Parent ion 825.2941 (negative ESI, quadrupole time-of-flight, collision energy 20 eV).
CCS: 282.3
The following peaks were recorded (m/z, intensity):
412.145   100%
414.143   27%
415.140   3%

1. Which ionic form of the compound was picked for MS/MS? [2M-H]-
2. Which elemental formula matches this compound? C22H24ClN3O3
